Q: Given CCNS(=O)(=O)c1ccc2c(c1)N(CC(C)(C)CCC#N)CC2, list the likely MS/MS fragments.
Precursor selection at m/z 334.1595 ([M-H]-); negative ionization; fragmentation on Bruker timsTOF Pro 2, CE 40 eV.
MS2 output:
- 108.013 / 27 (C2H6NO2S-)
- 134.061 / 30
- 148.077 / 33
- 181.021 / 40 (C8H7NO2S-)
- 182.028 / 63 (C8H8NO2S-)
- 196.044 / 22 (C9H10NO2S-)
- 225.070 / 100 (C10H13N2O2S-)
- 237.071 / 59 (C11H13N2O2S-)
